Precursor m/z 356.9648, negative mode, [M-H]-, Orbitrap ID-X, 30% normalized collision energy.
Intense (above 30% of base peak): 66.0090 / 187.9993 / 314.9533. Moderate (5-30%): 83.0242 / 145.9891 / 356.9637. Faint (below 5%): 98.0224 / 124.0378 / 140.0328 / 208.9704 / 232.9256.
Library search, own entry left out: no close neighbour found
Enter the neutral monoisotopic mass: 357.9735
Top-ranked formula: C11H11BrN4O3S
Which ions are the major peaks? 314.9533 C9H8BrN4O2S-; 187.9993 C4H4N4O3S-; 66.0090 C2N3-
Which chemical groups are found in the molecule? amide, sulfone, benzene ring, aryl bromide
Name: N-{3-[(4-bromobenzyl)sulfonyl]-1H-1,2,4-triazol-5-yl}acetamide
Output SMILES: CC(=O)Nc1n[nH]c(S(=O)(=O)Cc2ccc(Br)cc2)n1
